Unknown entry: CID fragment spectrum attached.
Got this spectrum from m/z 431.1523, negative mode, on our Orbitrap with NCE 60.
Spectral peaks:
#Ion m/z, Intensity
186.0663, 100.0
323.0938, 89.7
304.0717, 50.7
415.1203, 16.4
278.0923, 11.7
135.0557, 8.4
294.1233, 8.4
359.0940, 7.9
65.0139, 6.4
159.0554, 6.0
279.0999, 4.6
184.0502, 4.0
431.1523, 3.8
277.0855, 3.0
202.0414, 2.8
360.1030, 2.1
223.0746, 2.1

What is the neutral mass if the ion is [M-H]-? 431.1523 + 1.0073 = 432.1596 Da.
formula_candidates=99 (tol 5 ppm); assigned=C24H21FN4O3; error=-0.4 ppm; rdbe=16
Interpreting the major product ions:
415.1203 C23H16FN4O3-, loss of CH4
304.0717 C17H10N3O3-, loss of C7H10FN
294.1233 C17H16N3O2-, loss of C7H4FNO
278.0923 C16H12N3O2-, loss of C8H8FNO
186.0663 C10H8N3O-, loss of C14H12FNO2
159.0554 C9H7N2O-, loss of C15H13FN2O2
65.0139 C3HN2-, loss of C21H19FN2O3
Which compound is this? N-(4-FLUOROPHENYL)-9-(4-METHOXYPHENYL)-8-OXO-4H,5H,6H,7H,8H,9H-PYRAZOLO[3,2-B]QUINAZOLINE-3-CARBOXAMIDE, C24H21FN4O3, SMILES COc1ccc(C2C3=C(CCCC3=O)Nc3c(C(=O)Nc4ccc(F)cc4)cnn32)cc1.
